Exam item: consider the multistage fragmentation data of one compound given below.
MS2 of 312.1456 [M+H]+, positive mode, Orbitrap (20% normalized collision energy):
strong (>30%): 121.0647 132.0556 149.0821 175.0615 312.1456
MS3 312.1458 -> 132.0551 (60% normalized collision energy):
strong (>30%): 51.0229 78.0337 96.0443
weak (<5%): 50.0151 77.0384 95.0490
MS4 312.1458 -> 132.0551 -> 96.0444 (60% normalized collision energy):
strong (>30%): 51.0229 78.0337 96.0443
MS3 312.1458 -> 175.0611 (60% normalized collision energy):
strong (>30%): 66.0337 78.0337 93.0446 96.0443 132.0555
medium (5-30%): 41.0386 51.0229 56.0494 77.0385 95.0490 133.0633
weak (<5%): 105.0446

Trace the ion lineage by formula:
C16H18N5O2+ -(C9H12N2O2)-> C7H6N3+
C16H18N5O2+ -(C8H11NO)-> C8H7N4O+
Candidate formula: C16H17N5O2
Elucidated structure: COc1ccc(CNC(=O)NCc2nnc3ccccn23)cc1
